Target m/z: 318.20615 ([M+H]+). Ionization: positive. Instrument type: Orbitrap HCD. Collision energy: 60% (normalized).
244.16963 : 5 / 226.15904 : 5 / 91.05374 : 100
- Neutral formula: C19H27NO3
- Note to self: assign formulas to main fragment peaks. 244.16963 C16H22NO+, 226.15904 C16H20N+, 91.05374 C7H7+
- Functional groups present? ester; alcohol; tertiary amine; benzene ring; piperidine
- Putative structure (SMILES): CCOC(=O)C12CCC(O)CC1CCN(Cc1ccccc1)C2
